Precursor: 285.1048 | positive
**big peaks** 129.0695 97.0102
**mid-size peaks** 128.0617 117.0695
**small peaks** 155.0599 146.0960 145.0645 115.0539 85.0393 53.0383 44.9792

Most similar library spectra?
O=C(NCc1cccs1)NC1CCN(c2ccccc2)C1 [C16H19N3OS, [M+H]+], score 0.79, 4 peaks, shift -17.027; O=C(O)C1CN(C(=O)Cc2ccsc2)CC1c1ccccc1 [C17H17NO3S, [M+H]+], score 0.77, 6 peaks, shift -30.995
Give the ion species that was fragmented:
[M+H-H2O]+
Neutral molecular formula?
C16H18N2O2S
Molecular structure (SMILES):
O=C(NCc1cccs1)NCC1(O)CCc2ccccc21
MS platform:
Orbitrap ID-X
Collision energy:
NCE 60
